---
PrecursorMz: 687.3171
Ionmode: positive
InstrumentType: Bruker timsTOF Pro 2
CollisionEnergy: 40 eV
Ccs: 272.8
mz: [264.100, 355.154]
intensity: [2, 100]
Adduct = [2M+Na]+
Formula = C20H20N4O
Fragments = 355.154 C20H20N4NaO+
